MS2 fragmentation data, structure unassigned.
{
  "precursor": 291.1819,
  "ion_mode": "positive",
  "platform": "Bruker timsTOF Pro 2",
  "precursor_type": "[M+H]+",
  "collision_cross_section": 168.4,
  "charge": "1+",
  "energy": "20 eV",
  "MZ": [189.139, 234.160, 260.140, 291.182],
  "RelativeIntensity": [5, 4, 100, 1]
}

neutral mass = 290.1743
precursor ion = C15H23N4O2+
fragments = 260.140 C14H18N3O2+; 234.160 C13H20N3O+; 189.139 C12H17N2+
neutral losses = CH5N (methylamine) to 260.140
formula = C15H22N4O2
rdbe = 7
smiles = c1(N2CCCCC2)ccccc1NCC(=O)NC(=O)NC
name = 3-methyl-1-(2-{[2-(piperidin-1-yl)phenyl]amino}acetyl)urea
